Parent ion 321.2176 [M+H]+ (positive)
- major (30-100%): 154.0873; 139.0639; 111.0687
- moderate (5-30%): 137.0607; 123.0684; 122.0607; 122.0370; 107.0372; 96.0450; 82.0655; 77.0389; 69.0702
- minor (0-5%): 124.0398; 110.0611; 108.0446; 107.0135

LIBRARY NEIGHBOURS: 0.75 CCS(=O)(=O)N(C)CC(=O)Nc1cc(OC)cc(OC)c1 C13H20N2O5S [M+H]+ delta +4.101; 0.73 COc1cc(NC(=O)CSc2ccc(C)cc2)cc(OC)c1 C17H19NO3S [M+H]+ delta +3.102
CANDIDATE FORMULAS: C18H28N2O3 (+1.0 ppm), C16H30F2N2S (+1.7 ppm), C16H33O4P (-4.1 ppm), C12H29N6O2P (+4.3 ppm), C18H28F4 (-7.5 ppm); 15 CHNOPSFCl formulas within 10 ppm
FORMULA: C18H28N2O3
FRAGMENTS: 154.0873 C8H12NO2+, 139.0639 C7H9NO2+, 123.0684 C7H9NO+, 122.0607 C7H8NO+, 111.0687 C6H9NO+, 96.0450 C5H6NO+, 82.0655 C5H8N+, 69.0702 C5H9+
RDBE: 6
SMILES: COc1cc(NC(=O)CNC2CCC(C)C(C)C2)cc(OC)c1
INSTRUMENT: Bruker timsTOF Pro 2
COLLISION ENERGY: 60 eV
CCS: 187.2
